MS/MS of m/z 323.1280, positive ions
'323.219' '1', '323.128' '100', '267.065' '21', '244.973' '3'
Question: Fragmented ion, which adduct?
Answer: [M+H]+
Question: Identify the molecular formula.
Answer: C20H18O4
Question: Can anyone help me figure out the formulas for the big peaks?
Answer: 267.065 C16H11O4+
Question: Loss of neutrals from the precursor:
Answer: C4H8 (butene) to 267.065
Question: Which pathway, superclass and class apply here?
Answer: Shikimates and Phenylpropanoids > Flavonoids
Question: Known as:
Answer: Licoflavone A
Question: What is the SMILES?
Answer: Oc1cc2oc(-c3ccc(O)cc3)cc(=O)c2cc1CC=C(C)C
Question: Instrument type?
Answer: Orbitrap ID-X
Question: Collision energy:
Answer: 20% (normalized)
